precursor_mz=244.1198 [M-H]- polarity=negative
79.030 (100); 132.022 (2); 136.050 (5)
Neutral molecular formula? C12H15N5O
Precursor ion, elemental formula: C12H14N5O-
Can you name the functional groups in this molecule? amide, pyrazole
Proposed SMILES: CCn1nc(C)c(NC(=O)c2ccnnc2)c1C
Which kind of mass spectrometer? Bruker timsTOF Pro 2
CE: 60 eV
Collision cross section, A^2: 172.4
